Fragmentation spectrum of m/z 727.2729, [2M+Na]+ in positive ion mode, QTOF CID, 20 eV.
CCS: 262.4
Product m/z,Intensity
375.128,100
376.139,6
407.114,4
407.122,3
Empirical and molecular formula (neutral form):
C20H20N2O4
